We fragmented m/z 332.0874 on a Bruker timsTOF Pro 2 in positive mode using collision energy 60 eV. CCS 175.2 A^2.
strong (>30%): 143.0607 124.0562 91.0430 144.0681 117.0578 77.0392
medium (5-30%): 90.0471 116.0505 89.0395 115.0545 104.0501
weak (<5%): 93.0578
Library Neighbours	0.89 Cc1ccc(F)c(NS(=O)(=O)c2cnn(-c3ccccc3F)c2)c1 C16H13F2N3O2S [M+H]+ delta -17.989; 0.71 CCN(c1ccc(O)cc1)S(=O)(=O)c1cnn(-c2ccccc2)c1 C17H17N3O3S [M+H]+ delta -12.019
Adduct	[M+H]+
Candidate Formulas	C7H14F5N3O6 (-0.5 ppm), C16H14FN3O2S (+3.2 ppm), C10H19ClFN3O4S (+9.8 ppm); 76 CHNOPSFCl formulas within 10 ppm
Formula	C16H14FN3O2S
Smiles	CN(c1ccccc1F)S(=O)(=O)c1cnn(-c2ccccc2)c1
Name	N-(2-fluorophenyl)-N-methyl-1-phenyl-1H-pyrazole-4-sulfonamide
